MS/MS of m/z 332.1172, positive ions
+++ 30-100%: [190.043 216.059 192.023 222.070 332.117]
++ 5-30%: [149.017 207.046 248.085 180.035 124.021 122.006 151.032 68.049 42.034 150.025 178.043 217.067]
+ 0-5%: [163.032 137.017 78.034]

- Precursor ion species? [M+H]+
- exact_mass_neutral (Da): 331.1103
- What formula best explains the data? C15H17N5O2S
- What's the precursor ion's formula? C15H18N5O2S+
- Formula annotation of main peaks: 248.085 C12H14N3OS+; 222.070 C10H12N3OS+; 216.059 C11H10N3S+; 207.046 C9H9N3OS+; 190.043 C9H8N3S+; 151.032 C7H7N2S+; 149.017 C7H5N2S+; 68.049 C4H6N+
- Structure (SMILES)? COC1CC(c2nnc(C)o2)N(c2ncnc3sc(C)cc23)C1
- MS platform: Orbitrap ID-X, MSn scans merged into one pseudo-MS2
- Collision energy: NCE 20/40/45/60 merged
